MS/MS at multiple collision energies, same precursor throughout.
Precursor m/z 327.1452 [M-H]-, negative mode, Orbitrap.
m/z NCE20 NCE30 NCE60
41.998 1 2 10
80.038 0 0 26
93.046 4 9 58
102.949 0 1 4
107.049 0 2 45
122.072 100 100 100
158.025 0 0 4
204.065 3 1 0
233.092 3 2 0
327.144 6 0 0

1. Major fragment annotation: 122.072 C6H8N3-; 107.049 C5H5N3-; 93.046 C5H5N2-; 80.038 C4H4N2-; 41.998 CNO-
2. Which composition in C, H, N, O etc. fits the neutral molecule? C17H20N4O3
3. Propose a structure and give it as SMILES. CCOC(=O)Cc1ccc(NC(=O)N2CCc3nc[nH]c3C2)cc1
4. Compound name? ETHYL 2-[4-({1H,4H,5H,6H,7H-IMIDAZO[4,5-C]PYRIDINE-5-CARBONYL}AMINO)PHENYL]ACETATE
